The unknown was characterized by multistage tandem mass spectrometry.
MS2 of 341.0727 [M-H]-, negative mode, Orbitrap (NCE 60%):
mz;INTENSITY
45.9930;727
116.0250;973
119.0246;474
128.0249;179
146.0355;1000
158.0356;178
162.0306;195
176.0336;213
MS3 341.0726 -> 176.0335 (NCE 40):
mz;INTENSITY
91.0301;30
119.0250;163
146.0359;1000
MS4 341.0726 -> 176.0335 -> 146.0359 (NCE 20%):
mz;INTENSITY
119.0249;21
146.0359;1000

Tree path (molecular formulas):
C12H13N4O8- -(C5H9O6)-> C7H4N4O2- -(NO)-> C7H4N3O-
Formula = C12H14N4O8
Smiles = O=CC(Nc1ccc([N+](=O)[O-])c2nonc12)C(O)C(O)C(O)CO
Name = 2-NBDG
